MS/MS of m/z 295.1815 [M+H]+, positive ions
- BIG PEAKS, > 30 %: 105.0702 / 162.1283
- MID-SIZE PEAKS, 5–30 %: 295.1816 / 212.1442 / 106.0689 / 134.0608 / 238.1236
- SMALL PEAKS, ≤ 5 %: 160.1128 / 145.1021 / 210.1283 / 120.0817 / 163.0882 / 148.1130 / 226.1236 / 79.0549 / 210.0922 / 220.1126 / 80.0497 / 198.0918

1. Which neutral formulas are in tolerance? C9H23FN8S (-2.8 ppm), C19H22N2O (+3.4 ppm), C14H22F4N2 (+7.9 ppm), C16H26N2OS (-8.0 ppm); 14 CHNOPSFCl formulas within 10 ppm
2. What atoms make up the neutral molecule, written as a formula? C19H22N2O
3. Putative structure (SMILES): Cc1ccccc1CN(C(=O)c1[nH]ccc1C1CC1)C1CC1
4. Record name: N,3-dicyclopropyl-N-[(2-methylphenyl)methyl]-1H-pyrrole-2-carboxamide
5. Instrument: Bruker timsTOF Pro 2
6. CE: 20 eV
7. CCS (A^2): 169.6
